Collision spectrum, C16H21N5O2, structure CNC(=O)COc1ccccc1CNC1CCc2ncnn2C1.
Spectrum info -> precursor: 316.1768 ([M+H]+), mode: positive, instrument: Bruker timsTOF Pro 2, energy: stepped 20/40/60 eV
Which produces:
- Major (30-100%): 178.087; 316.177
- Moderate (5-30%): 91.055; 107.050; 121.066
- Minor (0-5%): 77.039; 109.066; 150.092
CCS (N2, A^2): 168.1
